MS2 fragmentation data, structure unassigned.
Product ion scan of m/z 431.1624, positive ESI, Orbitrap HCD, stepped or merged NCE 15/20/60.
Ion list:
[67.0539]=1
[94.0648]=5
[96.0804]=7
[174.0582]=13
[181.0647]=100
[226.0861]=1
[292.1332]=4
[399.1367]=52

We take [M+H]+, so the intact neutral weighs 431.1624 - 1.0073 = 430.1551 Da.
Formula: C22H26N2O5S, -2.6 ppm, RDBE 11 (one of 104 candidates at 5 ppm).
Fragment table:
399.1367 C21H23N2O4S+, loss of methanol (CH4O)
292.1332 C19H18NO2+, loss of C3H9NO3S
181.0647 C13H9O+, loss of C9H18N2O4S
174.0582 C7H12NO2S+, loss of C15H15NO3
96.0804 C6H10N+, loss of C16H17NO5S
94.0648 C6H8N+, loss of C16H19NO5S
Likely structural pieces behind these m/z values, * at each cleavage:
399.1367 *C1(CNC(=O)C2c3ccccc3Oc3ccccc32)CCN(S(C)(=O)=O)CC1
181.0647 *C1c2ccccc2Oc2ccccc21
174.0582 *CC1(*)CCN(S(C)(=O)=O)CC1
Identified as COC1(CNC(=O)C2c3ccccc3Oc3ccccc32)CCN(S(C)(=O)=O)CC1 (molecular formula C22H26N2O5S).
